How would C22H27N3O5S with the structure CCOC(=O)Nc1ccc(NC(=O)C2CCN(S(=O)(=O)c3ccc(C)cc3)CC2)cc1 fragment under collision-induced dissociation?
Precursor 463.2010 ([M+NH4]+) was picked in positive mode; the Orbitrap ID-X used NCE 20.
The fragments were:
| m/z | rel. int. |
|---|---|
| 181.097 | 40 |
| 184.043 | 42 |
| 238.090 | 368 |
| 266.085 | 999 |
| 446.175 | 127 |
